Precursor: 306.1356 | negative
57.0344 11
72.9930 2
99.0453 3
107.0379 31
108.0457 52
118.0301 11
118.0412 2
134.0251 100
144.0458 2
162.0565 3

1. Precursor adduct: [M-H]-
2. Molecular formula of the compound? C16H21NO5
3. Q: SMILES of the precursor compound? c1cccc(OCCC)c1NC(=O)C1CC(C)C(C(=O)O)O1
4. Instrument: Orbitrap ID-X
5. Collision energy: 60% (normalized)
